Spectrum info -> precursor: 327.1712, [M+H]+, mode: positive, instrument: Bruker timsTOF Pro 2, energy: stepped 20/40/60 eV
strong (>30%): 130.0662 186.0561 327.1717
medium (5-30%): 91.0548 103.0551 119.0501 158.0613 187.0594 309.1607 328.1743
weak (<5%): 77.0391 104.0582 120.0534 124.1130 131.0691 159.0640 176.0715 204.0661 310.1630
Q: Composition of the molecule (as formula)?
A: C19H22N2O3
Q: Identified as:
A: 3-[5-(4-methylphenyl)-1,3-oxazole-4-carbonyl]-3-azabicyclo[3.3.1]nonan-9-ol
Q: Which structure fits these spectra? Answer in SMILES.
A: n1coc(-c2ccc(C)cc2)c1C(=O)N1CC2CCCC(C1)C2O
